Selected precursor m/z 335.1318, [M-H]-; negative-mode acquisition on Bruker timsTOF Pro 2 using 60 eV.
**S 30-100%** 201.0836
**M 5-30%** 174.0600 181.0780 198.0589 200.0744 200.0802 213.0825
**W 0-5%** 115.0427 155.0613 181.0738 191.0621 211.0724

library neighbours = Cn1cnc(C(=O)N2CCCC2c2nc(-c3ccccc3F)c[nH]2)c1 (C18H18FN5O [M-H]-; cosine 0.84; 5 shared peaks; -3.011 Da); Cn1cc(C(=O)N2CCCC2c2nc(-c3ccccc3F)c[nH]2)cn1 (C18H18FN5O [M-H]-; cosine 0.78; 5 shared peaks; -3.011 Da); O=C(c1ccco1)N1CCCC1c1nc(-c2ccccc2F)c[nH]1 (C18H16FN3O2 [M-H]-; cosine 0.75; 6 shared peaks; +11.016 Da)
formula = C19H17FN4O
groups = amide, benzene ring, pyridine, pyrrolidine, imidazole, aryl fluoride
smiles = O=C(c1ccncc1)N1CCCC1c1nc(-c2ccccc2F)c[nH]1
